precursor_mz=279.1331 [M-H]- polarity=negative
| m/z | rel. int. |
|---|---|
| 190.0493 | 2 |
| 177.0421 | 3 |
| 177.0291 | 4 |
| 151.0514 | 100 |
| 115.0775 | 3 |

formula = C14H20N2O4
name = propan-2-yl 2-methyl-3-[(1-methyl-6-oxo-1,6-dihydropyridin-3-yl)formamido]propanoate
smiles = C(=O)(NCC(C)C(=O)OC(C)C)c1ccc(=O)n(C)c1
instrument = Bruker timsTOF Pro 2
collision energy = 20 eV
ccs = 172.5
